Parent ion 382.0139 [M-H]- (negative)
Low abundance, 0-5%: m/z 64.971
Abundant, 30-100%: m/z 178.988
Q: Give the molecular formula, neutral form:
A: C14H13ClF3NO4S
Q: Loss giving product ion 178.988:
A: C7H9NO4S
Q: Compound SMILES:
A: COCC(NS(=O)(=O)c1ccc(Cl)cc1C(F)(F)F)c1ccco1
Q: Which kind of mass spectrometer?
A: Bruker timsTOF Pro 2
Q: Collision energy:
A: 60 eV
Q: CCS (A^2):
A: 172.6
